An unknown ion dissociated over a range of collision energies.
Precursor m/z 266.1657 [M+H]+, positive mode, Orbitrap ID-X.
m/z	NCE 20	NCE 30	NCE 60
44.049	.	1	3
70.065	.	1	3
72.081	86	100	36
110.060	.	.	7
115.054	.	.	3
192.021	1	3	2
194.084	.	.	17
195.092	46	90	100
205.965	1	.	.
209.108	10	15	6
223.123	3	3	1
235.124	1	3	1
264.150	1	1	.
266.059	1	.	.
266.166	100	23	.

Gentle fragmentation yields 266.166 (C17H20N3+) as the main ion, while stronger fragmentation makes 195.092 (C13H11N2+) the main ion.
1. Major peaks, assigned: 209.108 C14H13N2+; 195.092 C13H11N2+; 194.084 C13H10N2+; 72.081 C4H10N+
2. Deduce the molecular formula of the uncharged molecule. C17H19N3
3. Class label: Organoheterocyclic compounds / Piperazinoazepines
4. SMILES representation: CN1CCN2c3ncccc3Cc3ccccc3C2C1
5. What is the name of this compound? mirtazapine
